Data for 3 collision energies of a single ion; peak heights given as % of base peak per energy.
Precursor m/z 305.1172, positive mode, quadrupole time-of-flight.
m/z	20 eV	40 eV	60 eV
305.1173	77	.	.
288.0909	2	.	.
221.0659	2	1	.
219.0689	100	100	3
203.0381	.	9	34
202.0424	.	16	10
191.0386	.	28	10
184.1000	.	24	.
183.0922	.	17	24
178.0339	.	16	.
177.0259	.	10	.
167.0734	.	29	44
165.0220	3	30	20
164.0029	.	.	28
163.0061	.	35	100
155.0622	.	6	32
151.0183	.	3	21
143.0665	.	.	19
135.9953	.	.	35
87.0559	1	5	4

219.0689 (C12H12ClN2+) dominates at low energy and 163.0061 (C8H4ClN2+) at high energy.
1. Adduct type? [M+H]+
2. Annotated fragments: 219.0689 C12H12ClN2+, 203.0381 C11H8ClN2+, 202.0424 C12H9ClN+, 191.0386 C10H8ClN2+, 184.1000 C12H12N2+, 183.0922 C12H11N2+, 167.0734 C12H9N+, 165.0220 C8H6ClN2+
3. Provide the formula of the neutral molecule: C15H17ClN4O
4. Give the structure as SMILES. N#Cc1cc(Cl)ccc1N1CCCC(N2CCNC2=O)C1
5. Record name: 5-chloro-2-[3-(2-oxoimidazolidin-1-yl)piperidin-1-yl]benzonitrile
